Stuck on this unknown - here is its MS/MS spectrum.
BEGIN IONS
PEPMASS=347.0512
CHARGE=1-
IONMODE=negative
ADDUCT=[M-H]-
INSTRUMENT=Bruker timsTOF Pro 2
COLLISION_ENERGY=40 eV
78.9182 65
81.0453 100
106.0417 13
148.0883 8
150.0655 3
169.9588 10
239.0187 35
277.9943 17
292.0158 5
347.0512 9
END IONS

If [M-H]- is correct, the neutral compound is 347.0512 + 1.0073 = 348.0585 Da.
Elemental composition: C15H17BrN4O, -0.3 ppm, RDBE 9.
Can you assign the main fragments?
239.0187 C10H12BrN2-, loss of C5H4N2O
148.0883 C8H10N3-, loss of C7H6BrNO
106.0417 C5H4N3-, loss of C10H12BrNO
81.0453 C4H5N2-, loss of C11H11BrN2O
78.9182 Br-, loss of C15H16N4O; bromide
Pretty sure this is c1(C)nc(C(=O)N2CCN(c3cccc(Br)c3)CC2)c[nH]1 - formula checks out as C15H17BrN4O.
